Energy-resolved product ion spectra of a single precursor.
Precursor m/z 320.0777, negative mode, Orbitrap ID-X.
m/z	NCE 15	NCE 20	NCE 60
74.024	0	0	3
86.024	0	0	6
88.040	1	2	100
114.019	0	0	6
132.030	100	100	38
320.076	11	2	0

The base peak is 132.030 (C4H6NO4-) when the collision energy is low and 88.040 (C3H6NO2-) when it is high.
1. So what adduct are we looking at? [M-H]-
2. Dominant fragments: 132.030 C4H6NO4-; 88.040 C3H6NO2-
3. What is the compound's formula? C15H15NO7
4. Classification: Phenylpropanoids and polyketides > Coumarins and derivatives > Hydroxycoumarins
5. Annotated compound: Calcein Blue
6. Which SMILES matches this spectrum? Cc1cc(=O)oc2c(CN(CC(=O)O)CC(=O)O)c(O)ccc12
